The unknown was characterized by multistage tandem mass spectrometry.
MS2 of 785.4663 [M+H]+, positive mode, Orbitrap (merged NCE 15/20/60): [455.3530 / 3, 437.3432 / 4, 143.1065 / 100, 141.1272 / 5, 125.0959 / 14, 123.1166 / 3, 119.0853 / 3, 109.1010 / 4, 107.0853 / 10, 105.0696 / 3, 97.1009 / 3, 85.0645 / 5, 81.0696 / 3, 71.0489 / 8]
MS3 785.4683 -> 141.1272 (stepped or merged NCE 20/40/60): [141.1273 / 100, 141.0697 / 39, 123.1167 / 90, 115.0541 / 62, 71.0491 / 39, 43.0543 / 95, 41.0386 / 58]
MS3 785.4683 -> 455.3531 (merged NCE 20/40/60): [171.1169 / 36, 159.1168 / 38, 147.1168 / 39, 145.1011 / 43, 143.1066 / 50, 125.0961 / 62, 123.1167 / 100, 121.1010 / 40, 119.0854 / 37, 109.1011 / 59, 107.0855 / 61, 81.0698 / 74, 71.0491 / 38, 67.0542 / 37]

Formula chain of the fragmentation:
C41H69O14+ -(C32H52O13)-> C9H17O+
C41H69O14+ -(C11H22O11)-> C30H47O3+
{"formula": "C41H68O14", "class": "Lipids and lipid-like molecules > Steroids and steroid derivatives > Steroidal glycosides", "smiles": "CC(C)(O)C1CCC(C)(C2C(O)CC3(C)C4CC(OC5OC(CO)C(O)C(O)C5O)C5C(C)(C)C(OC6OCC(O)C(O)C6O)CCC56CC46CCC23C)O1", "name": "Astragaloside IV"}
